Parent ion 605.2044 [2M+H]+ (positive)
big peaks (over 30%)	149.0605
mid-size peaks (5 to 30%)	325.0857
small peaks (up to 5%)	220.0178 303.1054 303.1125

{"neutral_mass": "302.0977", "formula": "C17H18O3S", "fragments": "149.0605 C9H9O2+", "rdbe": "9", "groups": "benzene ring", "smiles": "Cc1ccccc1CS(=O)Cc1cccc2c1OCCO2", "instrument": "Bruker timsTOF Pro 2", "collision_energy": "40 eV", "ccs": "236.2"}
